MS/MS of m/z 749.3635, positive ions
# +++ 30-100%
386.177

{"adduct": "[2M+Na]+", "formula": "C20H29NO3S", "instrument": "Bruker timsTOF Pro 2", "collision_energy": "40 eV", "ccs": "280.2"}
